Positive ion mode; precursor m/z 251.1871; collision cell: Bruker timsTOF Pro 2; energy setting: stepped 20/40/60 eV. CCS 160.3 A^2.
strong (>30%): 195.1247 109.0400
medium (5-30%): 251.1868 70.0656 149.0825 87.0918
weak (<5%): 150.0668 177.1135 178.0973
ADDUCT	[M+H]+
CANDIDATE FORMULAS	C13H22N4O (+1.8 ppm), C10H23FN4O2 (-2.7 ppm), C12H27ClN2O (-5.5 ppm); 5 CHNOPSFCl formulas within 10 ppm
FORMULA	C13H22N4O
FRAGMENTS	195.1247 C9H15N4O+; 177.1135 C9H13N4+; 150.0668 C7H8N3O+; 149.0825 C7H9N4+; 109.0400 C5H5N2O+; 87.0918 C4H11N2+; 70.0656 C4H8N+
DIAGNOSTIC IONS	70.0656 = pyrrolinium (proline/pyrrolidine immonium)
SMILES	Cc1cc(C(=O)N2CCC(N)C2)nn1C(C)(C)C
